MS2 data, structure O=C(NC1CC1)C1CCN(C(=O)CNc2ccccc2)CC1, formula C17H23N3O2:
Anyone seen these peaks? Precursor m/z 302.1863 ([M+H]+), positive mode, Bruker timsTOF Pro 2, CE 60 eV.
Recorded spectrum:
#m/z,Intensity
77.039,0.45
78.046,0.04
79.054,0.19
84.081,0.18
93.057,0.02
94.065,0.06
106.065,1.00
112.076,0.12
CCS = 170.2
